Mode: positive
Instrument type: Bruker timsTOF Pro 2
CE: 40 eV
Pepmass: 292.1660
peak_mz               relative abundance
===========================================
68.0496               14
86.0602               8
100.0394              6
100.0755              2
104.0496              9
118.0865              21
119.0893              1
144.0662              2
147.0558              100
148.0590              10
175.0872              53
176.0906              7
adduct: [M+H]+
formula: C15H21N3O3
smiles: COC1CN(C(=O)Nc2ccc(C3CCC3)cn2)CC1O
name: rac-(3R,4R)-N-(5-cyclobutylpyridin-2-yl)-3-hydroxy-4-methoxypyrrolidine-1-carboxamide
